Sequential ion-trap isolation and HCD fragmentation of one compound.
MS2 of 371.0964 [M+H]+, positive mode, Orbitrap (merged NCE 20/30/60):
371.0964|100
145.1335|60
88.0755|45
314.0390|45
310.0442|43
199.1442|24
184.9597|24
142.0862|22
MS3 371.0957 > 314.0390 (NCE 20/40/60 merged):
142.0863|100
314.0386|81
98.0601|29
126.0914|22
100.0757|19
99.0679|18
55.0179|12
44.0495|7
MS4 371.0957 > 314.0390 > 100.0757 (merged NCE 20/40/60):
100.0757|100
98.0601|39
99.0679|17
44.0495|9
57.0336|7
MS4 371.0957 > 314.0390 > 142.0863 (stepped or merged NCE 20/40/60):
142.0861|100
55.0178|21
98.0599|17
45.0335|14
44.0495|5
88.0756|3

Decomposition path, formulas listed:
C16H24BrN2O3+ -(C3H7N)-> C13H17BrNO3+ -(C8H7BrO2)-> C5H10NO+
C16H24BrN2O3+ -(C3H7N)-> C13H17BrNO3+ -(C6H5BrO)-> C7H12NO2+
Which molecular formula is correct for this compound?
C16H23BrN2O3
In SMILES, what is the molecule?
CC1CN(C(=O)CCOc2ccccc2Br)CCN1CCO
